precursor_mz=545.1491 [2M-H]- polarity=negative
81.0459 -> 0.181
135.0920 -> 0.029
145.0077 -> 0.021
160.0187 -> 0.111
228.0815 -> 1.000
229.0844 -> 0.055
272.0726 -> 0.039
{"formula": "C10H15N3O4S", "fragments": "228.0815 C9H14N3O2S-, 160.0187 C4H6N3O2S-, 81.0459 C4H5N2-", "smiles": "Cn1cc(S(=O)(=O)N2CCCC(C(=O)O)C2)cn1", "name": "1-[(1-methyl-1H-pyrazol-4-yl)sulfonyl]piperidine-3-carboxylic acid", "instrument": "Bruker timsTOF Pro 2", "collision_energy": "60 eV", "ccs": "215.1"}
